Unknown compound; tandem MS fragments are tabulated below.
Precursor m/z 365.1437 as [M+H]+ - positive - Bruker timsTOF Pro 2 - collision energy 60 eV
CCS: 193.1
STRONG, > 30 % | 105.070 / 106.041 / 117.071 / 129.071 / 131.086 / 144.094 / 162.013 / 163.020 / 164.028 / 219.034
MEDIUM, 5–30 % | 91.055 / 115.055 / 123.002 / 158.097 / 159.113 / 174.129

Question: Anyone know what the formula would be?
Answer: C20H20N4OS
Question: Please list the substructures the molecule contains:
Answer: amide; benzene ring; thiazole; pyrimidine
Question: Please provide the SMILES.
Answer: CC(C)c1cccc2c1CCN(C(=O)c1cnc(-c3ncccn3)s1)C2
